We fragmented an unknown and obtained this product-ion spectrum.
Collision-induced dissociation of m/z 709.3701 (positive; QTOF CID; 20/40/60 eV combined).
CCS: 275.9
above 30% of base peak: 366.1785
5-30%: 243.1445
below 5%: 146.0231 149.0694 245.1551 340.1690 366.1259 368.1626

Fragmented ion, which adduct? [2M+Na]+. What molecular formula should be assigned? C19H25N3O3. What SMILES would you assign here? COc1ccccc1C(C)N1CCN(C(=O)Cc2cc(C)on2)CC1.
